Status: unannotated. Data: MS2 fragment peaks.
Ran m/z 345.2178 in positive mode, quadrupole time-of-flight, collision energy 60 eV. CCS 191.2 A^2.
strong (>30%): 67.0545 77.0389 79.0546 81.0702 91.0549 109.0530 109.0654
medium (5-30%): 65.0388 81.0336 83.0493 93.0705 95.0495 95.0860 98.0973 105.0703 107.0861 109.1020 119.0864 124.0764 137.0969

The [M+H]+ assignment implies a neutral mass of 345.2178 - 1.0073 = 344.2105 Da.
Accurate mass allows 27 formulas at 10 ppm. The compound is C20H28N2O3 (+1.5 ppm, 8 rings plus double bonds).
Top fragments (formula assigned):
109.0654 C7H9O+, loss of C13H20N2O2
109.0530 C6H7NO+, loss of C14H22NO2
91.0549 C7H7+, loss of C13H22N2O3
81.0702 C6H9+, loss of C14H20N2O3
79.0546 C6H7+, loss of C14H22N2O3
77.0389 C6H5+, loss of C14H24N2O3; phenyl
67.0545 C5H7+, loss of C15H22N2O3
Fragments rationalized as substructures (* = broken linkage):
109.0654 *c1ccccc1OC
109.0530 *Nc1ccccc1O*
79.0546 *c1ccccc1*
77.0389 *c1ccccc1*
The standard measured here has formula C20H28N2O3 and structure COc1ccccc1NC(=O)CC(C)NC1C2CCOC2C12CCC2.
